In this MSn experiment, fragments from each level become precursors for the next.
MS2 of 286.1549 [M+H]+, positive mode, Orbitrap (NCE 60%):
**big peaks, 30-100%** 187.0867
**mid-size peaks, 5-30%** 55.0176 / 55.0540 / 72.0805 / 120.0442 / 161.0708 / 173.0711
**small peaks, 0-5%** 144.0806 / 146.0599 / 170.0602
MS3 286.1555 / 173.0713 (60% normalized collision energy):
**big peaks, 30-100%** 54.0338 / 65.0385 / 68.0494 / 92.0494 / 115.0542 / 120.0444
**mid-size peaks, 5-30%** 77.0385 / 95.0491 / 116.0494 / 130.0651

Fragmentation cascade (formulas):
C16H20N3O2+, minus C6H11NO gives C10H9N2O+
{"formula": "C16H19N3O2", "smiles": "CC1CC1NC(=O)CCCc1nc2ccccc2c(=O)[nH]1"}
